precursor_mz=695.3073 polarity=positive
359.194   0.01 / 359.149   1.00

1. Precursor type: [2M+Na]+
2. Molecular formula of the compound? C19H20N4O2
3. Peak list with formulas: 359.149 C19H20N4NaO2+
4. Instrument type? Bruker timsTOF Pro 2
5. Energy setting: 20 eV
6. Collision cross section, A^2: 256.6
